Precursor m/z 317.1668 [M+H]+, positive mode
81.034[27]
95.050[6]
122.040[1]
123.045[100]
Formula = C18H21FN2O2
Precursor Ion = C18H22FN2O2+
Fragments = 123.045 C7H7O2+, 95.050 C6H7O+, 81.034 C5H5O+
Name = 1-(2,5-dimethylfuran-3-carbonyl)-N-(2-fluorophenyl)piperidin-4-amine
Smiles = Cc1cc(C(=O)N2CCC(Nc3ccccc3F)CC2)c(C)o1
Instrument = Bruker timsTOF Pro 2
Collision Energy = 60 eV
Ccs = 177.6
